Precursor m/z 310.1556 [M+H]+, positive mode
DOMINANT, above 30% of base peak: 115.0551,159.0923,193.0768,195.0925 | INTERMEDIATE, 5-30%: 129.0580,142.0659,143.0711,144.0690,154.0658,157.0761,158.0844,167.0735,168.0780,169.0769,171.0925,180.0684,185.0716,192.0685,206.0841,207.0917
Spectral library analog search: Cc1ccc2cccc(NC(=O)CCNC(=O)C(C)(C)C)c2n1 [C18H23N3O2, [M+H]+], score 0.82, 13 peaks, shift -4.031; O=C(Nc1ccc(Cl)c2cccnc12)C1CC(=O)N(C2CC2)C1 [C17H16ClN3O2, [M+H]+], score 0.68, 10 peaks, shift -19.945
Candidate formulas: C10H21ClFN7O (+1.0 ppm), C18H19N3O2 (+1.9 ppm), C11H24FN5S2 (+8.4 ppm), C11H24N3O5P (+9.6 ppm); 27 CHNOPSFCl formulas within 10 ppm
Give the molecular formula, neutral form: C18H19N3O2
Structure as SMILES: C(=O)(Nc1cccc2ccc(C)nc12)C1CC(=O)N(C2CC2)C1
Instrument: Bruker timsTOF Pro 2
Which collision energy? 60 eV
Collision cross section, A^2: 173.4
